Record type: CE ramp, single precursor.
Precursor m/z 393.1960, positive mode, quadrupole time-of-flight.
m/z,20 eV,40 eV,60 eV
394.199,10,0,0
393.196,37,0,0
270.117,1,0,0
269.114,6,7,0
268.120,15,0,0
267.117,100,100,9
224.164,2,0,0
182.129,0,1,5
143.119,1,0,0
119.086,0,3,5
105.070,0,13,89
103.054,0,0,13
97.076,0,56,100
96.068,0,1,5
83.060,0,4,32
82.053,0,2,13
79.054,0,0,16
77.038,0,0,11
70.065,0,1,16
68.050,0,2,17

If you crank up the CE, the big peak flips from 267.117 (C13H19N2O2S+) to 97.076 (C5H9N2+).
{"adduct": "[M+H]+", "fragments": "267.117 C13H19N2O2S+, 105.070 C8H9+, 103.054 C8H7+, 97.076 C5H9N2+, 83.060 C4H7N2+, 82.053 C4H6N2+, 77.038 C6H5+, 70.065 C4H8N+", "formula": "C19H28N4O3S", "smiles": "Cc1ccc(C)c(S(=O)(=O)N2CCN(Cc3noc(C(C)(C)C)n3)CC2)c1"}
